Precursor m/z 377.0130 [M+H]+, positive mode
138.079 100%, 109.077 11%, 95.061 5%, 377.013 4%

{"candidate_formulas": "C14H14Cl2N2O4S (+1.6 ppm), C13H2F6N4O3 (+7.0 ppm), C11H9ClF4N2O6 (-7.5 ppm); 200 CHNOPSFCl formulas within 10 ppm", "formula": "C14H14Cl2N2O4S", "fragments": "138.079 C7H10N2O+, 109.077 C6H9N2+, 95.061 C5H7N2+", "smiles": "COc1cc(Cl)c(S(=O)(=O)Nc2c(C)ccn(C)c2=O)cc1Cl", "name": "2,5-dichloro-N-(1,4-dimethyl-2-oxo-1,2-dihydropyridin-3-yl)-4-methoxybenzene-1-sulfonamide", "instrument": "Bruker timsTOF Pro 2", "collision_energy": "20/40/60 eV combined", "ccs": "176.9"}
